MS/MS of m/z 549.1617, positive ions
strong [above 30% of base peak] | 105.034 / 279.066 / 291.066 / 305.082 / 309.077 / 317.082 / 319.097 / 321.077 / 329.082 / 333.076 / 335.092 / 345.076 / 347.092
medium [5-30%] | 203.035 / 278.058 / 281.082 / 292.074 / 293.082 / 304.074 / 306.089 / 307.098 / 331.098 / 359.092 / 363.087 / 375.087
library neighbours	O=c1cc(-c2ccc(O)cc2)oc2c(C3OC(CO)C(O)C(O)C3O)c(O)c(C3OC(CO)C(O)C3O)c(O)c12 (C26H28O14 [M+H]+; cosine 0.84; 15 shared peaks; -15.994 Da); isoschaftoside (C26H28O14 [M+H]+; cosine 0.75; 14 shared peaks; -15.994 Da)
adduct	[M+H]+
formula	C26H28O13
class	Phenylpropanoids and polyketides > Flavonoids > Flavonoid glycosides
np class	Shikimates and Phenylpropanoids / Flavonoids / Flavones
smiles	O=c1cc(-c2ccccc2)oc2c(C3OCC(O)C(O)C3O)c(O)c(C3OC(CO)C(O)C(O)C3O)c(O)c12
name	Chrysin 6-C-glucoside 8-C-arabinoside
reported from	Scutellaria baicalensis
instrument	Orbitrap ID-X
collision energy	60% (normalized)
